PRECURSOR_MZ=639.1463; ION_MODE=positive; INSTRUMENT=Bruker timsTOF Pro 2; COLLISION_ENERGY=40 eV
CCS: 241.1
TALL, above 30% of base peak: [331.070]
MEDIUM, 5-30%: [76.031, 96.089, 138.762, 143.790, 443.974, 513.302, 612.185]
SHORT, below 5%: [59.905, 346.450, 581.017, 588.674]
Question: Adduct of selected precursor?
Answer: [2M+Na]+
Question: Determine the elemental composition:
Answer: C15H14F2N2OS
Question: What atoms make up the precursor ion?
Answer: C30H28F4N4NaO2S2+
